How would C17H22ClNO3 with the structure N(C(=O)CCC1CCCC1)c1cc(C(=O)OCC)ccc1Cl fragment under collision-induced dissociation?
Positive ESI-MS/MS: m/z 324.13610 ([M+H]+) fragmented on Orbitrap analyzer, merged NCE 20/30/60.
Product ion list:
BIG PEAKS: m/z 242.11767,278.09468
MID-SIZE PEAKS: m/z 55.05406,79.05398,93.05704,107.08536,128.02593,296.10523,324.13582
SMALL PEAKS: m/z 81.06961,91.05398,132.04427,145.05219,154.00539,162.05475,172.01576
